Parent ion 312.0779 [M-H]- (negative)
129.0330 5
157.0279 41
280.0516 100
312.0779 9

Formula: C16H12FN3O3
Fragments: 280.0516 C15H7FN3O2-; 157.0279 C8H3N3O-; 129.0330 C7H3N3-
Neutral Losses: CH4O (methanol) to 280.0516
Smiles: COC(=O)Nc1nc2ccc(C(=O)c3ccc(F)cc3)cc2[nH]1
Name: Flubendazole
Instrument: Orbitrap ID-X, MSn scans merged into one pseudo-MS2
Collision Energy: merged NCE 20/30/40/60
